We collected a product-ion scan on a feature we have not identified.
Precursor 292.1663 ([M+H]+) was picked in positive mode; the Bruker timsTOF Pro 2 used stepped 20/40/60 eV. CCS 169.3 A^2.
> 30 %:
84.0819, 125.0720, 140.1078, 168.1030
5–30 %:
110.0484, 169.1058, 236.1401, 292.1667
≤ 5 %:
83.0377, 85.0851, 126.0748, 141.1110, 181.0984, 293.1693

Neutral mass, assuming [M+H]+: 292.1663 - 1.0073 = 291.1590 Da.
Considering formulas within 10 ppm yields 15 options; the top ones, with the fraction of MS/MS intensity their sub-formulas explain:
C8H21N9OS +0.2 ppm, 95%
C15H21N3O3 +2.5 ppm, 95%
C10H22ClN7O +5.5 ppm, 95%
C9H22N7O2P +6.1 ppm, 95%
C8H18FN9O2 +7.8 ppm, 95%
Result: C15H21N3O3 (+2.5 ppm, RDBE 7). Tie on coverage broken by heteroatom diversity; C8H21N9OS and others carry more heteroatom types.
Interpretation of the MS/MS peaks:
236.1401 C12H18N3O2+, loss of C3H4O
168.1030 C9H14NO2+, loss of C6H8N2O
140.1078 C8H14NO+, loss of C7H8N2O2
125.0720 C6H9N2O+, loss of C9H13NO2
110.0484 C5H6N2O+, loss of C10H16NO2
84.0819 C5H10N+, loss of C10H12N2O3; tetrahydropyridinium (piperidine type)
Fragment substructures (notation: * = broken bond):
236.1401 *N1CCCCC1C(=O)Nc1cnccc1OC
168.1030 *C(=O)C1CCCCN1C(=O)CC
140.1078 *C1CCCCN1C(=O)CC
125.0720 *Nc1cnccc1OC
The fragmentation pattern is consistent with CCC(=O)N1CCCCC1C(=O)Nc1cnccc1OC, formula C15H21N3O3.
